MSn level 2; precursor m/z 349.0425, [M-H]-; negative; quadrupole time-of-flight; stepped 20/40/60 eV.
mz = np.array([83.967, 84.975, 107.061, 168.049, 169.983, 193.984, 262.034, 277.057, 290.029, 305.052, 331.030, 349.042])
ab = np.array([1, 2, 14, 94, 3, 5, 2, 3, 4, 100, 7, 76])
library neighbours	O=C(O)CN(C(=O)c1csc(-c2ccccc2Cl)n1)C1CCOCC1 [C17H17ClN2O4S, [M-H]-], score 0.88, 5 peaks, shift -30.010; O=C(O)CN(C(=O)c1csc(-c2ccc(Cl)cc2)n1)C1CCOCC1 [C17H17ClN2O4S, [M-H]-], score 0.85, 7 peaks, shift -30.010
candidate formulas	C16H15ClN2O3S (+1.7 ppm), C12H19ClF3O2PS (+3.9 ppm), C10H13F2N6O2PS (-8.2 ppm), C13H14F3N2O2PS (+9.2 ppm); 137 CHNOPSFCl formulas within 10 ppm
formula	C16H15ClN2O3S
neutral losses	H2O (water) to 331.030; CO2 (carbon dioxide) to 305.052
smiles	C1CN(C(=O)c2csc(-c3ccc(Cl)cc3)n2)C(C)(C(=O)O)C1
